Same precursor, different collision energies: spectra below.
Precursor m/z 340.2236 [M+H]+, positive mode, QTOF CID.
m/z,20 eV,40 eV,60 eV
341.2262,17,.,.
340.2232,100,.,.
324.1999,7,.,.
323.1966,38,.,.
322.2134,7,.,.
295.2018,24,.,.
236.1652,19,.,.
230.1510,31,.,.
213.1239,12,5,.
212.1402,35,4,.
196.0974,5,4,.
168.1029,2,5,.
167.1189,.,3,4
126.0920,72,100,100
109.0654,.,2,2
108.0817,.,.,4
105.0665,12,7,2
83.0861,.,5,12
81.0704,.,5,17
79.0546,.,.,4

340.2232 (C17H30N3O4+) rules the low-energy spectrum, and 126.0920 (C7H12NO+) rules the high-energy one.
Q: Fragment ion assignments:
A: 323.1966 C17H27N2O4+; 295.2018 C16H27N2O3+; 236.1652 C14H22NO2+; 230.1510 C10H20N3O3+; 213.1239 C10H17N2O3+; 212.1402 C10H18N3O2+; 126.0920 C7H12NO+; 105.0665 C3H9N2O2+
Q: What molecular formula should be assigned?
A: C17H29N3O4
Q: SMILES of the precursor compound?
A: NC(=O)C(O)CNC(=O)C1CCC(NC(=O)CC2CCCC2)CC1
Q: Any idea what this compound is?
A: 3-{[4-(2-cyclopentylacetamido)cyclohexyl]formamido}-2-hydroxypropanamide
